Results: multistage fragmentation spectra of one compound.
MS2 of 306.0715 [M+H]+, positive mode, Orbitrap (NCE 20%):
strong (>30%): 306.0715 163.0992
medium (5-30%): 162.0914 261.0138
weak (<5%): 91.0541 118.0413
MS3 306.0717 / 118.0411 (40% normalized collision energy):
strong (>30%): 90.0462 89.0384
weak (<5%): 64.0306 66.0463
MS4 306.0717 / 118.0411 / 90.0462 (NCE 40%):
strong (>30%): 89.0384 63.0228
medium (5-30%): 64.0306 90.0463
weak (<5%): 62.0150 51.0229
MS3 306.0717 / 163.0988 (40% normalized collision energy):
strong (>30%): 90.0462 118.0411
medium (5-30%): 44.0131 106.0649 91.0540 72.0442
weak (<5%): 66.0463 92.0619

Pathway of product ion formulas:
C16H17ClNOS+, minus C6H4ClS gives C10H13NO+
{"formula": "C16H16ClNOS", "smiles": "CCNC(=O)c1ccc(CSc2ccc(Cl)cc2)cc1"}
